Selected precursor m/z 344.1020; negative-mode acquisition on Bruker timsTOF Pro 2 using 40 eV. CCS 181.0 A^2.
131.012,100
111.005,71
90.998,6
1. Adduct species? [M-H]-
2. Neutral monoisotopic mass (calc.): 345.1089
3. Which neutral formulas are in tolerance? C18H14F3N3O (+1.1 ppm), C11H17FN7O3P (-6.3 ppm), C18H20ClN3S (+7.6 ppm); 76 CHNOPSFCl formulas within 10 ppm
4. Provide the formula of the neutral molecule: C18H14F3N3O
5. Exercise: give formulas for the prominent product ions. 131.012 C6H2F3-; 111.005 C6HF2-; 90.998 C6F-
6. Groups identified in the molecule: amide, benzene ring, pyrazole, aryl fluoride
7. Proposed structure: Cc1ccc(-n2nc(C)cc2NC(=O)c2c(F)cc(F)cc2F)cc1
